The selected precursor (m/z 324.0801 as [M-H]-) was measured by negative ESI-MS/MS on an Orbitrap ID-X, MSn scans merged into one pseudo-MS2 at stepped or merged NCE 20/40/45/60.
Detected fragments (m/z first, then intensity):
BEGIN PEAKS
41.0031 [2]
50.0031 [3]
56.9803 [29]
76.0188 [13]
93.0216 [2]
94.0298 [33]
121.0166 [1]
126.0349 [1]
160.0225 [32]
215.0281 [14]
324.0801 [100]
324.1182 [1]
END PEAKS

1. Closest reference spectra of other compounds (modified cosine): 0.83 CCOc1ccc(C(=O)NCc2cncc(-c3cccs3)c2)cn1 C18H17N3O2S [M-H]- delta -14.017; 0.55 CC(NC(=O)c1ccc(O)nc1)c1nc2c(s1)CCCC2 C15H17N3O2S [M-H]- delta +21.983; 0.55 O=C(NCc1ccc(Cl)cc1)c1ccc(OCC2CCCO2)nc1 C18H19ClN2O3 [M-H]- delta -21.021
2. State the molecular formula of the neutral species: C17H15N3O2S
3. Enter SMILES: COc1ccc(C(=O)NCc2ccnc(-c3cccs3)c2)cn1
